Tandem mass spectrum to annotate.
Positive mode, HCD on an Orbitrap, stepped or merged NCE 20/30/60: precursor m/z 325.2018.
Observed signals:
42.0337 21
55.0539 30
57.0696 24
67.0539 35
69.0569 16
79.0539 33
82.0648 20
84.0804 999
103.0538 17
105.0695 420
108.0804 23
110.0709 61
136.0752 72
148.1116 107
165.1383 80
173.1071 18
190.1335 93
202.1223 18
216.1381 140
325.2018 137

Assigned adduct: [M+H]+. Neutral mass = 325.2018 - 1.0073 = 324.1945 Da.
Filtering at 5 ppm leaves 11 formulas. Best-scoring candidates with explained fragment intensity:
C9H22F2N10O -0.3 ppm, 76%
C19H24N4O -1.5 ppm, 100%
C11H26ClFN8 -2.4 ppm, 58%
C14H24F4N4 +2.5 ppm, 60%
C12H21FN10 +3.3 ppm, 90%
C19H24N4O was retained as the molecular formula: -1.5 ppm, RDBE 10, best fragment agreement.
Going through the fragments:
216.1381 C14H18NO+, loss of C5H7N3
148.1116 C10H14N+, loss of C9H11N3O
136.0752 C8H10NO+, loss of C11H15N3
110.0709 C5H8N3+, loss of C14H17NO
105.0695 C8H9+, loss of C11H16N4O
84.0804 C5H10N+, loss of C14H15N3O
79.0539 C6H7+, loss of C13H18N4O
67.0539 C5H7+, loss of C14H18N4O
Pieces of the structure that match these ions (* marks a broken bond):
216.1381 *C1CN(C(=O)C(C)c2ccccc2)CC1C
136.0752 *C(C)C(=O)N1CC(*)C(C)C1
110.0709 *n1cc(C=CC)nn1
105.0695 *C(C)c1ccccc1
Everything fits CC=Cc1cn(C2CN(C(=O)C(C)c3ccccc3)CC2C)nn1, a C19H24N4O molecule.
